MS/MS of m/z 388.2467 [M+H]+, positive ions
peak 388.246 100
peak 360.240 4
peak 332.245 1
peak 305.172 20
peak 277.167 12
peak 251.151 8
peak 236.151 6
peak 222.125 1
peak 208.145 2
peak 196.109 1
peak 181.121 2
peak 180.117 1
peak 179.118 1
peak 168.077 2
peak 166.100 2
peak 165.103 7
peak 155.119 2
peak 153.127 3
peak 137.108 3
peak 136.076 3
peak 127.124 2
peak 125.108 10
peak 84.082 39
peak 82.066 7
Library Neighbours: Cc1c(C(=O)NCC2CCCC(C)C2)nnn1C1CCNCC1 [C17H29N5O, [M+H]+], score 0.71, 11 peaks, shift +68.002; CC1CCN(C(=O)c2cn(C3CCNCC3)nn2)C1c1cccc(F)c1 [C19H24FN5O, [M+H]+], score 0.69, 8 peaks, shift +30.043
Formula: C19H29N7O2
Diagnostic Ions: 84.082 = tetrahydropyridinium (piperidine type)
Groups: amide, secondary amine, piperidine
Smiles: Cc1c(C(=O)NC(C)c2nc(C3CCCCC3)no2)nnn1C1CCNCC1
Name: N-[1-(3-cyclohexyl-1,2,4-oxadiazol-5-yl)ethyl]-5-methyl-1-(piperidin-4-yl)-1H-1,2,3-triazole-4-carboxamide
Instrument: Bruker timsTOF Pro 2
Collision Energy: 20 eV
Ccs: 216.3
